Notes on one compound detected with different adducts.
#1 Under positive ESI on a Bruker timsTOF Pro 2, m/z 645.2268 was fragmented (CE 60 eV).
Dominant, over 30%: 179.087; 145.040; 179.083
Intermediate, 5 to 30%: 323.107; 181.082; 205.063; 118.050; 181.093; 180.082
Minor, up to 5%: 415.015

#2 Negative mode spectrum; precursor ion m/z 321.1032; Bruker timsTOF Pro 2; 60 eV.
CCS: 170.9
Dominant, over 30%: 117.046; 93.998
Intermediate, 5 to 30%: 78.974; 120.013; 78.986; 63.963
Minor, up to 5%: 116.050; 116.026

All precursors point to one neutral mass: 322.1098 from 645.2268 as [2M+H]+, 322.1105 from 321.1032 as [M-H]-.
Q: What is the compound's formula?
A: C14H18N4O3S
Q: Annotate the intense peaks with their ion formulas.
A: from the [M-H]- precursor, 120.013 C3H6NO2S-, 117.046 C7H5N2-, 93.998 CH4NO2S-, 78.986 CH3O2S-, 78.974 HNO2S-
Q: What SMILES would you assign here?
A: CS(=O)(=O)N1CCCN(C(=O)c2n[nH]c3ccccc23)CC1
Q: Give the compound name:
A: 3-(4-methanesulfonyl-1,4-diazepane-1-carbonyl)-1H-indazole
